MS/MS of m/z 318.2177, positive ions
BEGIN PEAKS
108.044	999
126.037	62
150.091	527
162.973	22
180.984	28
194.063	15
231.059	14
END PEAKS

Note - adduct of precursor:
[M+H]+
State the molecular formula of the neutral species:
C18H27N3O2
Ring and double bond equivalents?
7
Name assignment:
1-CYCLOBUTANECARBONYL-4-[(6-PROPOXYPYRIDIN-3-YL)METHYL]PIPERAZINE
2D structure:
CCCOc1ccc(CN2CCN(C(=O)C3CCC3)CC2)cn1
Which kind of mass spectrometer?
Orbitrap ID-X
Collision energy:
NCE 30%
